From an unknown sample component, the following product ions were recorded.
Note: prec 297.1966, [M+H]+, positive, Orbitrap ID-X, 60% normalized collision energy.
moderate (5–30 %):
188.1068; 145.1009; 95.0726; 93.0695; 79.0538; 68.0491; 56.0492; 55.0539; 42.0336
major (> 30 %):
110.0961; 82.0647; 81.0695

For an [M+H]+ ion, the uncharged species has mass 297.1966 - 1.0073 = 296.1893 Da.
There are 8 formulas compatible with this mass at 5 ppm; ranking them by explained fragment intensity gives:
C19H24N2O +1.6 ppm, 100%
C16H25FN2O2 -2.3 ppm, 95%
C9H22F2N8O +2.9 ppm, 92%
Best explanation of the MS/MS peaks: C19H24N2O (+1.6 ppm, RDBE 9).
Fragments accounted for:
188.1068 C12H14NO+, loss of C7H11N
110.0961 C7H12N+, loss of C12H13NO
93.0695 C7H9+, loss of C12H16N2O
82.0647 C5H8N+, loss of C14H17NO
81.0695 C6H9+, loss of C13H16N2O
79.0538 C6H7+, loss of C13H18N2O
68.0491 C4H6N+, loss of C15H19NO
56.0492 C3H6N+, loss of C16H19NO
55.0539 C4H7+, loss of C15H18N2O
What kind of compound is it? Isoquinolones and derivatives
Identified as Palonosetron (C19H24N2O); SMILES: O=C1c2cccc3c2C(CCC3)CN1C1CN2CCC1CC2
